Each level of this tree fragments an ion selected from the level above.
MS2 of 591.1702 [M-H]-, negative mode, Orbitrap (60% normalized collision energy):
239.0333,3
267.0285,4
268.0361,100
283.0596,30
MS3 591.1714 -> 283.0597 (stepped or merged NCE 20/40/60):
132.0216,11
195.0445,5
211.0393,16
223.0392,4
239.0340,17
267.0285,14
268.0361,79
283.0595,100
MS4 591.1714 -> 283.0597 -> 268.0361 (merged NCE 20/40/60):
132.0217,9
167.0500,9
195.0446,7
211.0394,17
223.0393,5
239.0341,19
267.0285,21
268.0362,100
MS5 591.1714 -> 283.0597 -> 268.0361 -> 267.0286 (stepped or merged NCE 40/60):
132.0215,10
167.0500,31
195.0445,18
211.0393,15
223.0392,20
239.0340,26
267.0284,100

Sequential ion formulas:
C28H31O14- -(C12H20O9)-> C16H11O5- -(CH3)-> C15H8O5- -(H)-> C15H7O5-
1. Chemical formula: C28H32O14
2. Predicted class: Isoflavonoid O-glycosides
3. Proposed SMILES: COc1ccc(-c2coc3cc(OC4OC(COC5OC(C)C(O)C(O)C5O)C(O)C(O)C4O)cc(O)c3c2=O)cc1
